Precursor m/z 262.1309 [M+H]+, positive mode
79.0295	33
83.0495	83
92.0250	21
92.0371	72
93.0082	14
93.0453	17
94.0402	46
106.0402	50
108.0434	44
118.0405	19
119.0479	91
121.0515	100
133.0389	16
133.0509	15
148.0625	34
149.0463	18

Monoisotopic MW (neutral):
261.1226
Formula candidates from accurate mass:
C11H20ClN3O2 (-3.0 ppm), C12H15N5O2 (+4.0 ppm), C7H16ClN9 (+7.3 ppm); 13 CHNOPSFCl formulas within 10 ppm
Write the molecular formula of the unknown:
C12H15N5O2
Which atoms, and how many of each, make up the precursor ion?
C12H16N5O2+
Predicted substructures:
methoxy, pyrimidine
Structure, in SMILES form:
COCc1ncc(-c2noc(C3CC3C)n2)c(N)n1
Proper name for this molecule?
2-(methoxymethyl)-5-[5-(2-methylcyclopropyl)-1,2,4-oxadiazol-3-yl]pyrimidin-4-amine
Instrument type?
Bruker timsTOF Pro 2
Collision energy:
60 eV
